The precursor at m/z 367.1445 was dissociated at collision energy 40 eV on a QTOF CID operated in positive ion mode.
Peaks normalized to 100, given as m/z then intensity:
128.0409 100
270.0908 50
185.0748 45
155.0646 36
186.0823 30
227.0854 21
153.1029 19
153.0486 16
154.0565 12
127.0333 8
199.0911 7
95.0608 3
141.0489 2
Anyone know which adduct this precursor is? [M+H]+
Neutral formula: C16H22N4O4S
In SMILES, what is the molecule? O=C(CSc1nc(C)c(C)n1CCOC)NC(=O)NCc1ccco1
